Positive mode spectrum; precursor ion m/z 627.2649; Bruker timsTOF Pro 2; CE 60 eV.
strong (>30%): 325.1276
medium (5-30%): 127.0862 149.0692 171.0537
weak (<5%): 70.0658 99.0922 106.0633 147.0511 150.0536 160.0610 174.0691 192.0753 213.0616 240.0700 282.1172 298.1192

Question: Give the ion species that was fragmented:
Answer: [2M+Na]+
Question: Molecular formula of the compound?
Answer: C15H18N4O3
Question: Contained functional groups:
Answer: amide, methoxy, tertiary amine, benzene ring, pyrrolidine
Question: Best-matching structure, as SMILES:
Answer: COc1cccc(-c2noc(CN3CCCC3C(N)=O)n2)c1
